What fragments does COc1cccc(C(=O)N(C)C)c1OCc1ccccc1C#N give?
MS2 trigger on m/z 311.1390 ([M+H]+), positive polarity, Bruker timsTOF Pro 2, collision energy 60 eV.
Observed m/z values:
s (over 30%): 89.039 / 116.050 / 121.029 / 122.037
m (5 to 30%): 92.026 / 108.021 / 120.021 / 151.040 / 151.055 / 166.066 / 167.073 / 177.059
